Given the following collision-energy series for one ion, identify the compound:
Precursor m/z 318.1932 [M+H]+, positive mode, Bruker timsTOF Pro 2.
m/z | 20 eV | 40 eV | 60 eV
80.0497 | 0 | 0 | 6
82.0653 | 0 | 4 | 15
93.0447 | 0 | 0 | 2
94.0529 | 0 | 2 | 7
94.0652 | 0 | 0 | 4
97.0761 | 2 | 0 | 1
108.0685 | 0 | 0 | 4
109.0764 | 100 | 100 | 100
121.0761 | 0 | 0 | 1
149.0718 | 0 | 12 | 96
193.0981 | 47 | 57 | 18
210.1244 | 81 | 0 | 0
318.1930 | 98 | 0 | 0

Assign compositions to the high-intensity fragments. 210.1244 C10H16N3O2+, 193.0981 C10H13N2O2+, 149.0718 C8H9N2O+, 109.0764 C6H9N2+
Which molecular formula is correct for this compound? C16H23N5O2
What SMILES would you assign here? CCc1nc(CNC(=O)c2nn(C)c3c2CC(C)OC3C)c[nH]1
